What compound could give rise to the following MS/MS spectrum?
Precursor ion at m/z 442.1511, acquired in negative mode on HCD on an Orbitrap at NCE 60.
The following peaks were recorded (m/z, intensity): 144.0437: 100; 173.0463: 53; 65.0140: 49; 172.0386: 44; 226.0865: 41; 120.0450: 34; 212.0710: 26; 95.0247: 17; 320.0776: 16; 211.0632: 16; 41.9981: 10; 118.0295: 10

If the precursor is [M-H]-, then M = 442.1511 + 1.0073 = 443.1584 Da.
Neutral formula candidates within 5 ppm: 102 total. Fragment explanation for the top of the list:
C18H22N9O3P +0.1 ppm, 100%
C19H22ClN9O2 -0.3 ppm, 100%
C19H30ClN5OS2 +0.8 ppm, 100%
C18H30N5O2PS2 +1.2 ppm, 100%
C24H21N5O4 -2.2 ppm, 100%
Tied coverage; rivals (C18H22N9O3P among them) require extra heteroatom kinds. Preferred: C24H21N5O4, -2.2 ppm, RDBE 17.
Identify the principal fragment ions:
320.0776 C16H10N5O3-, loss of C8H10O
226.0865 C14H12NO2-, loss of C10H8N4O2
173.0463 C8H5N4O-, loss of C16H15NO3
172.0386 C8H4N4O-, loss of C16H16NO3
144.0437 C7H4N4-, loss of C17H16NO4
95.0247 C4H3N2O-, loss of C20H17N3O3
65.0140 C3HN2-, loss of C21H19N3O4
Fragment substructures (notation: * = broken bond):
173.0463 *c1cnc(-c2cccnn2)[nH]c1=O
172.0386 *c1cnc(-c2cccnn2)[nH]c1=O
95.0247 *c1ncc(*)c(=O)[nH]1
Formula C24H21N5O4 - structure c1(OC)ccc(C(NC(=O)c2cnc(-c3cccnn3)[nH]c2=O)c2ccc(OC)cc2)cc1.
Compound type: Diphenylmethanes
